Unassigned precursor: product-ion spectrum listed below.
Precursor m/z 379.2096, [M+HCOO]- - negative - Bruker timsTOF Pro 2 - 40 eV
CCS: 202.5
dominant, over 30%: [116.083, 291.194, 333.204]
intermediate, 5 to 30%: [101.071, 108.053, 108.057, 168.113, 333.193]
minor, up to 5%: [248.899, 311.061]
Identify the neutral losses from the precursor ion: CH2O2 (formic acid from the adduct) to 333.204. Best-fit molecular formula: C16H26N6O2. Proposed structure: C1CCN(c2ccc(C)nn2)CC1NCC(=O)NCCNC(C)=O.
